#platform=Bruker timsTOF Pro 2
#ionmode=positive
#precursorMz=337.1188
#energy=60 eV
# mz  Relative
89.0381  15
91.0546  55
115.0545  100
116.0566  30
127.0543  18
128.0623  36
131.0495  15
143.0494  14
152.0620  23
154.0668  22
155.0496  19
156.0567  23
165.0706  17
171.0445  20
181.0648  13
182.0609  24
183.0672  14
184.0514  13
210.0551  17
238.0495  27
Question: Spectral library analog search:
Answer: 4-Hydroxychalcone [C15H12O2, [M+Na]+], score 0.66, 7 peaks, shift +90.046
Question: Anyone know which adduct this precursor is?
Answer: [M+H]+
Question: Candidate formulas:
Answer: C19H16N2O4 (+1.5 ppm), C20H12N6 (-2.4 ppm), C16H20N2O4S (-8.5 ppm), C7H13F5N8O2 (+10.0 ppm); 79 CHNOPSFCl formulas within 10 ppm
Question: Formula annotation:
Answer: C19H16N2O4
Question: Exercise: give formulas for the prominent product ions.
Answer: 238.0495 C14H8NO3+, 182.0609 C12H8NO+, 171.0445 C11H7O2+, 156.0567 C11H8O+, 154.0668 C11H8N+, 128.0623 C10H8+, 115.0545 C9H7+, 91.0546 C7H7+
Question: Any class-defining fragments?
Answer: 91.0546 = benzyl/tropylium
Question: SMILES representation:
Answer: c1(-c2ocnc2C(=O)N(C)Cc2ccccc2OCC#C)ccco1
